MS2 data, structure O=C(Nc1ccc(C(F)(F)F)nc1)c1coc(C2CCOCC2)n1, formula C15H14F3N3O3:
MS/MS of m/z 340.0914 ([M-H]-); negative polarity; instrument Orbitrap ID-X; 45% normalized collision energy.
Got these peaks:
199.037 100.0
187.013 80.5
340.092 62.0
152.072 52.8
200.044 42.7
161.034 42.2
312.097 35.7
283.094 29.6
269.091 22.1
227.032 19.7
228.039 18.7
146.023 15.4
